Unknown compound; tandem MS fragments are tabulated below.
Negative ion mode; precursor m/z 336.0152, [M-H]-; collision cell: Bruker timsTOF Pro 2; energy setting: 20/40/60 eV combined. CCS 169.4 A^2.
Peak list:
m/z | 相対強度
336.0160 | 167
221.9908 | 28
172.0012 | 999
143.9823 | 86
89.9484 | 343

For [M-H]- the neutral molecule weighs 336.0152 + 1.0073 = 337.0225.
Considering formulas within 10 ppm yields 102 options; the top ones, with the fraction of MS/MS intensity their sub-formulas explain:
C13H12ClN5S2 +0.6 ppm, 100%
C8H9F2N7O2S2 -0.7 ppm, 100%
C9H17ClFNO5S2 +1.2 ppm, 100%
C11H8FN7OS2 +2.7 ppm, 100%
Result: C13H12ClN5S2 (+0.6 ppm, RDBE 10). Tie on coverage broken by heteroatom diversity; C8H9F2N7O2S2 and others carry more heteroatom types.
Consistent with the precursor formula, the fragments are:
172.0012 C5H6N3S2-, loss of C8H5ClN2
143.9823 C4H4N2S2-, loss of C9H7ClN3
For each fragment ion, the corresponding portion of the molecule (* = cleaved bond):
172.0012 *Sc1nnc(NC2CC2)s1
Our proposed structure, Clc1ccc2[nH]c(CSc3nnc(NC4CC4)s3)nc2c1, matches the formula C13H12ClN5S2.
